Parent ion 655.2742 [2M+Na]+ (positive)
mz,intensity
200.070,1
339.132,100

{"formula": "C17H20N2O4", "precursor_ion": "C34H40N4NaO8+", "rdbe": "9", "groups": "urea, furan", "smiles": "O=C(NC1CC2CCC1O2)N(Cc1ccco1)Cc1ccco1", "name": "1,1-bis[(furan-2-yl)methyl]-3-{7-oxabicyclo[2.2.1]heptan-2-yl}urea", "instrument": "Bruker timsTOF Pro 2", "collision_energy": "20/40/60 eV combined", "ccs": "248.2"}
